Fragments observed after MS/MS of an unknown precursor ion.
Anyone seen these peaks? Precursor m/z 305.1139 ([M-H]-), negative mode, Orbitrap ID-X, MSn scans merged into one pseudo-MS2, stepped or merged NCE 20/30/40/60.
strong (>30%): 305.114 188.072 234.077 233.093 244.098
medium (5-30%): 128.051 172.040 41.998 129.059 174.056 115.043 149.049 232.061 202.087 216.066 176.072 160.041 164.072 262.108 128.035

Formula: C15H18N2O5
Smiles: c12cc(C(=O)OC)ccc1NC(=O)C(NC(=O)C(C)O)CC2
